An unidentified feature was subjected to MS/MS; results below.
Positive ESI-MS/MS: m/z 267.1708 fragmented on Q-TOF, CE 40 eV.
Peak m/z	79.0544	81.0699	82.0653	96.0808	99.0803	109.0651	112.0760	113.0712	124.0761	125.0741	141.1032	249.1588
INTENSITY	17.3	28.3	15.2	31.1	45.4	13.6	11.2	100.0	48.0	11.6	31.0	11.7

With [M+H]+ as the ion type, we get M = 267.1708 - 1.0073 = 266.1635.
Searched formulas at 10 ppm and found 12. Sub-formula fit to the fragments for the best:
C7H22N8OS -0.8 ppm, 75%
C14H22N2O3 +1.8 ppm, 97%
C8H23N6O2P +5.7 ppm, 78%
Fragment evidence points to C14H22N2O3; deviation +1.8 ppm, 5 rings plus double bonds.
Observed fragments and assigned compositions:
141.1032 C7H13N2O+, loss of C7H10O2
124.0761 C7H10NO+, loss of C7H13NO2
113.0712 C5H9N2O+, loss of C9H14O2
99.0803 C6H11O+, loss of C8H12N2O2
96.0808 C6H10N+, loss of C8H13NO3
Annotated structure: 7-(3,5-dimethyloxolane-2-carbonyl)-2,7-diazaspiro[4.4]nonan-3-one (C14H22N2O3), CC1CC(C)C(C(=O)N2CCC3(CNC(=O)C3)C2)O1
